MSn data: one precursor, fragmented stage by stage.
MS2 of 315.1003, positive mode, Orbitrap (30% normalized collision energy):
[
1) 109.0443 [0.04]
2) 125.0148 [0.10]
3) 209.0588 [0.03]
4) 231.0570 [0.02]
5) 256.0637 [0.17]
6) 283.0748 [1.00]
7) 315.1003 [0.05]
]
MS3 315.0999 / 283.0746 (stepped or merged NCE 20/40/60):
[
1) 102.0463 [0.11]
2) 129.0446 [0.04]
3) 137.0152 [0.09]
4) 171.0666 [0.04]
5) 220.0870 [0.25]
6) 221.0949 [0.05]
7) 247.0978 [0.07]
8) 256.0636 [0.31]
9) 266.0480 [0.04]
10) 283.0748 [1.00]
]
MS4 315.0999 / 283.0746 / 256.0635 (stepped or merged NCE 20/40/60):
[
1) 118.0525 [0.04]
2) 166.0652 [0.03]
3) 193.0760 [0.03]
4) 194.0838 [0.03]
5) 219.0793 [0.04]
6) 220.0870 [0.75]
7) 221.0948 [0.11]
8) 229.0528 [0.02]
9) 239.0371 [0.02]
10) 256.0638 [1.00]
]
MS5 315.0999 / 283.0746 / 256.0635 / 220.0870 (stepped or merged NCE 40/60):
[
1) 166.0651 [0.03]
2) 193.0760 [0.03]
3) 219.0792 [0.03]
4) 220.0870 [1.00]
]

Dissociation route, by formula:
C16H16ClN4O+, minus CH4O gives C15H12ClN4+, minus CHN gives C14H11ClN3+, minus ClH gives C14H10N3+
adduct: [M+H]+
formula: C16H15ClN4O
smiles: COC(CNc1ncnc2ncccc12)c1ccccc1Cl
